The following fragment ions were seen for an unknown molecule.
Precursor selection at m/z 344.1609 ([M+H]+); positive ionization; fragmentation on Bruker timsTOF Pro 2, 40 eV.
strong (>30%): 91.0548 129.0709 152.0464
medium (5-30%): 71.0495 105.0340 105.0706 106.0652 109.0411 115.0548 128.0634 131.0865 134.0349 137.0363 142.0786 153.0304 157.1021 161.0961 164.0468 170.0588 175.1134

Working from [M+H]+: M = 344.1609 - 1.0073 = 343.1536 Da.
Q: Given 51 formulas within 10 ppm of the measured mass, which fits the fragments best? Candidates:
C18H21N3O4 +1.2 ppm, 100%
C15H22FN3O5 -2.1 ppm, 100%
C13H22ClN7O2 +3.7 ppm, 100%
C12H22N7O3P +4.2 ppm, 100%
Equal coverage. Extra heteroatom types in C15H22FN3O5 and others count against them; C18H21N3O4 stands (+1.2 ppm, RDBE 10).
Top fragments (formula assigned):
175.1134 C12H15O+, loss of C6H7N3O3
164.0468 C7H6N3O2+, loss of C11H16O2
153.0304 C6H5N2O3+, loss of C12H17NO
152.0464 C6H6N3O2+, loss of C12H16O2
142.0786 C11H10+, loss of C7H12N3O4
131.0865 C10H11+, loss of C8H11N3O4
129.0709 C10H9+, loss of C8H13N3O4
105.0340 C7H5O+, loss of C11H17N3O3
91.0548 C7H7+, loss of C11H15N3O4
Interpreted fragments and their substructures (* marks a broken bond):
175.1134 *CC1(c2ccccc2)CCCCO1
164.0468 *CNC(=O)c1c(C(*)=O)cnn1C
153.0304 *C(=O)c1c(C(=O)O)cnn1C
152.0464 *NC(=O)c1c(C(*)=O)cnn1C
Match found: C18H21N3O4 / Cn1ncc(C(=O)O)c1C(=O)NCC1(c2ccccc2)CCCCO1
Caveat: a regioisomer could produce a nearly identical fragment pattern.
